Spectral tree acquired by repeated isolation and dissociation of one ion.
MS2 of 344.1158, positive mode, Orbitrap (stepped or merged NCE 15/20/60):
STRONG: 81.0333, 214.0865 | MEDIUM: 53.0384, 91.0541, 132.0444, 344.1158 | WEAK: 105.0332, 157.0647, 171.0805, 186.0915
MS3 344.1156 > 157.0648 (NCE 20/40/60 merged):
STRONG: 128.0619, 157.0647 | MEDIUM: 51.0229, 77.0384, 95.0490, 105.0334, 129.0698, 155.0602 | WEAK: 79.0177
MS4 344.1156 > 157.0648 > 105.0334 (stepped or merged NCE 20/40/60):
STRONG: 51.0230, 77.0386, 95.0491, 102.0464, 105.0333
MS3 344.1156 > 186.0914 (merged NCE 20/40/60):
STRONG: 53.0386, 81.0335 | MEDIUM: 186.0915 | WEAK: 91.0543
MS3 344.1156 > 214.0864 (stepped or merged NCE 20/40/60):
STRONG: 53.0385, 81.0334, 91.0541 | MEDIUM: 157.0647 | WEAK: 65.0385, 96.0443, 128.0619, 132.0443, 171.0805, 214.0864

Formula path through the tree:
C18H19ClN3O2+ -(C6H7ClN2O)-> C12H12NO+
C18H19ClN3O2+ -(C5H7ClN2)-> C13H12NO2+
Precursor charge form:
[M+H]+
Elemental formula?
C18H18ClN3O2
Proposed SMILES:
Cc1nn(Cc2ccc(C(=O)NCc3ccccc3)o2)c(C)c1Cl
